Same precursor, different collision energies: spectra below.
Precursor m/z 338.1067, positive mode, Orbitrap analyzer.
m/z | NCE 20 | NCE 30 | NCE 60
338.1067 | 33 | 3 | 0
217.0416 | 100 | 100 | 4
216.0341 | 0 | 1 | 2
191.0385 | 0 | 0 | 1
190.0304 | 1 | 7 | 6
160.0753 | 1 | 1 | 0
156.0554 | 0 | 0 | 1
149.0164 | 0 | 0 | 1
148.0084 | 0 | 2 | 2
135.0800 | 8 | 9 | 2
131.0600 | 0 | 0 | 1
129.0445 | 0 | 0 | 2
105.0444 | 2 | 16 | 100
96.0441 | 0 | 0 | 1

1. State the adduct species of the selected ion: [M+H]+
2. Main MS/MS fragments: 217.0416 C9H7N5S+
3. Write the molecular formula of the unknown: C17H15N5OS
4. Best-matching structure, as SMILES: Cc1cccc(C)c1OCc1nn2c(-c3ccccn3)nnc2s1
